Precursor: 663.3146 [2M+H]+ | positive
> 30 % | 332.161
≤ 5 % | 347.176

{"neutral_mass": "331.1532", "formula": "C17H21N3O4", "fragments": "332.161 C17H22N3O4+", "instrument": "Bruker timsTOF Pro 2", "collision_energy": "20 eV", "ccs": "252.1"}
